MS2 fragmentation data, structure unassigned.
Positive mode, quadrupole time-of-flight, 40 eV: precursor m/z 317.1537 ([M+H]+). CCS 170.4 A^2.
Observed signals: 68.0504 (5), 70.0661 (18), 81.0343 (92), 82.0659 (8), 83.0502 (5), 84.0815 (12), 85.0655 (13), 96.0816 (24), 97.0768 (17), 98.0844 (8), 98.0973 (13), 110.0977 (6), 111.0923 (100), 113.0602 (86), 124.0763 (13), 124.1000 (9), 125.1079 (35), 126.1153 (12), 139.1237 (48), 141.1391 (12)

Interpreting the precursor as [M+H]+ gives M = 317.1537 - 1.0073, i.e. 316.1464 Da.
Candidates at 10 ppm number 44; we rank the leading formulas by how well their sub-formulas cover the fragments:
C13H22FN4O2P -0.1 ppm, 99%
C12H18F2N6O2 +1.6 ppm, 99%
C14H24N2O4S +2.4 ppm, 99%
C15H17FN6O +5.2 ppm, 83%
Spectrum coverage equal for C14H24N2O4S and C12H18F2N6O2. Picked C14H24N2O4S, +2.4 ppm, RDBE 4.
Fragment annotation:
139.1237 C8H15N2+, loss of C6H10O4S
125.1079 C7H13N2+, loss of C7H12O4S
113.0602 C6H9O2+, loss of C8H16N2O2S
111.0923 C6H11N2+, loss of C8H14O4S
81.0343 C5H5O+, loss of C9H20N2O3S
Fragment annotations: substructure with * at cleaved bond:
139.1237 *N1CCN(C2CC2)CC1C
125.1079 *C1CN(C2CC2)CCN1*
113.0602 *CC1(C(=O)OC)CC1
81.0343 *CC1(C(*)=O)CC1
Conclusion: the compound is N1(S(=O)(=O)CC2(C(=O)OC)CC2)CCN(C2CC2)CC1C, formula C14H24N2O4S.
